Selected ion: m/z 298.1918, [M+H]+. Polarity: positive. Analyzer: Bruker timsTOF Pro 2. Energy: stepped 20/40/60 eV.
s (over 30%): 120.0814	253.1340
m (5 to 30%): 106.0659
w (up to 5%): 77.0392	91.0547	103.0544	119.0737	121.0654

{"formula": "C18H23N3O", "smiles": "Cc1cc(CN(C)C)ccc1NC(=O)CCc1ccncc1"}
